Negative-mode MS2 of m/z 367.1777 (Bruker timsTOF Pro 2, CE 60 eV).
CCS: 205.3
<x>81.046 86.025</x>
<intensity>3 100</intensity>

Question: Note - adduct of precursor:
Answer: [M-H]-
Question: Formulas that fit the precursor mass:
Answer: C20H24N4O3 (+0.4 ppm), C19H29ClN2O3 (-4.6 ppm), C20H27ClF2N2 (+5.1 ppm); 57 CHNOPSFCl formulas within 10 ppm
Question: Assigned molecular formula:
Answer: C20H24N4O3
Question: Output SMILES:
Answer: Cc1c(C(=O)Nc2ccc(CN3CCOC3=O)cc2)cnn1C1CCCC1
